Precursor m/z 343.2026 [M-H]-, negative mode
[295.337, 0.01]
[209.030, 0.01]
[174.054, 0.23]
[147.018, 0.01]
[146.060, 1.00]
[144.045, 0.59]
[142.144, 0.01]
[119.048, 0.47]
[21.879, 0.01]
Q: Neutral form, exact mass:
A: 344.2100
Q: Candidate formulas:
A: C20H28N2O3 (-0.3 ppm), C17H32ClF3O (+1.4 ppm), C15H31F3N2OS (-3.0 ppm), C12H29FN4O6 (+8.0 ppm); 25 CHNOPSFCl formulas within 10 ppm
Q: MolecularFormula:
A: C20H28N2O3
Q: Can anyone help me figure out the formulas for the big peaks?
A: 174.054 C10H8NO2-; 146.060 C9H8NO-; 144.045 C9H6NO-; 119.048 C8H7O-
Q: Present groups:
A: amide, lactam, benzene ring
Q: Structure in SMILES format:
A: C1Oc2ccc(C(C)NC(=O)CC3CCC(C)(C)CC3)cc2NC1=O
Q: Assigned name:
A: 2-(4,4-dimethylcyclohexyl)-N-[1-(3-oxo-3,4-dihydro-2H-1,4-benzoxazin-6-yl)ethyl]acetamide
Q: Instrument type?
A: Bruker timsTOF Pro 2
Q: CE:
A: 60 eV
Q: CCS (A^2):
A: 195.8
